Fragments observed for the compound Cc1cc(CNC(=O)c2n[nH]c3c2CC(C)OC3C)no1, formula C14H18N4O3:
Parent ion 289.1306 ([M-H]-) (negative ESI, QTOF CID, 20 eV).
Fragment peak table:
82.0298   100 C4H4NO-
162.0675   6 C8H8N3O-
206.0936   15 C10H12N3O2-
289.1297   14 C14H17N4O3-
CCS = 175.0
